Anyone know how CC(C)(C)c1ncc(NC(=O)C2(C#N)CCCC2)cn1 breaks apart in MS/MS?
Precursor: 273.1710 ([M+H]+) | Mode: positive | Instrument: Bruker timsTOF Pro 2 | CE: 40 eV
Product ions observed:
122.0351:75[C5H4N3O+] 135.0429:22 136.0876:96[C7H10N3+] 137.0717:36[C7H9N2O+] 148.0509:49 151.1113:42 162.0668:59[C8H8N3O+] 163.0759:186[C8H9N3O+] 177.1139:59 178.0983:999[C9H12N3O+] 230.1181:42[C12H14N4O+] 243.1247:84[C13H15N4O+] 246.1601:24[C14H20N3O+] 257.1399:66[C14H17N4O+] 258.1471:104[C14H18N4O+] 273.1715:135[C15H21N4O+]
Ion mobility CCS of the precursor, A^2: 175.0
